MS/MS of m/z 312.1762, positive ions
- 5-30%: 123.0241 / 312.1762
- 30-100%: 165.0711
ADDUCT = [M+H]+
NEUTRAL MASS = 311.1685
CANDIDATE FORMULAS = C12H24ClF2N5 (+0.3 ppm), C20H22FNO (+1.2 ppm), C13H30NO3PS (+1.7 ppm), C23H21N (+4.9 ppm); 12 CHNOPSFCl formulas within 5 ppm
FORMULA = C20H22FNO
PRECURSOR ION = C20H23FNO+
SMILES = O=C(CCCN1CCc2ccccc2CC1)c1ccc(F)cc1
NAME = 1-(4-fluorophenyl)-4-(1,2,4,5-tetrahydro-3H-3-benzazepin-3-yl)butan-1-one
INSTRUMENT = Orbitrap ID-X
COLLISION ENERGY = 30% (normalized)
